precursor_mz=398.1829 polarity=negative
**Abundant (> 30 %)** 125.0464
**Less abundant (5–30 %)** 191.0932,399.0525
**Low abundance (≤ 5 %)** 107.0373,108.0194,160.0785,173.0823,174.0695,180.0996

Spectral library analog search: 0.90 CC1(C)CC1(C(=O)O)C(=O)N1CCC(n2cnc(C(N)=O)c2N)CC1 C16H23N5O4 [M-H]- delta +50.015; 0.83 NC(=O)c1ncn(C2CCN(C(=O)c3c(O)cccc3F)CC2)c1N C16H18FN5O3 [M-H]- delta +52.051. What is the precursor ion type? [M+HCOO]-. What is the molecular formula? C19H23N5O2. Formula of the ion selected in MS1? C20H24N5O4-. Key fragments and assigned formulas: 191.0932 C9H11N4O-, 125.0464 C4H5N4O-, 108.0194 C4H2N3O-, 107.0373 C4H3N4-. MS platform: Bruker timsTOF Pro 2. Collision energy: 40 eV. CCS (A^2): 199.7.
